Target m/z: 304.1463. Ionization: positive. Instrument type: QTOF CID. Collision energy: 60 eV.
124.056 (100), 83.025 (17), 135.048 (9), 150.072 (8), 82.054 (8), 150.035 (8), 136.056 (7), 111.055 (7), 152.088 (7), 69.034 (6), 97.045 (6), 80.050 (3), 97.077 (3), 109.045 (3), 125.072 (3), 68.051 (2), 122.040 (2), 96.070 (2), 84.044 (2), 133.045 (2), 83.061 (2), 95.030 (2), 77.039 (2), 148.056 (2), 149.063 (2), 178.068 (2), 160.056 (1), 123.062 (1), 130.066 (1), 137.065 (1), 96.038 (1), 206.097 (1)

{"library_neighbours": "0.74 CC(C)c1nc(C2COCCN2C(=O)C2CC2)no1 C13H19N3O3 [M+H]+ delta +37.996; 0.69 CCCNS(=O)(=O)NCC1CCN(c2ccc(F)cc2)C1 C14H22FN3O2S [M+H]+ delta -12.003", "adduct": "[M+H]+", "candidate_formulas": "C7H20F2N7O2P (+2.0 ppm), C16H18FN3O2 (+2.4 ppm), C11H19ClFN7 (+5.2 ppm), C8H23ClFN7S (-5.9 ppm), C19H17N3O (+6.1 ppm); 27 CHNOPSFCl formulas within 10 ppm", "formula": "C16H18FN3O2", "fragments": "150.072 C9H9FN+; 150.035 C8H5FNO+; 135.048 C8H6FN+; 124.056 C7H7FN+; 82.054 C4H6N2+", "smiles": "Cc1noc(CCCC(=O)N2CCCc3cc(F)ccc32)n1"}
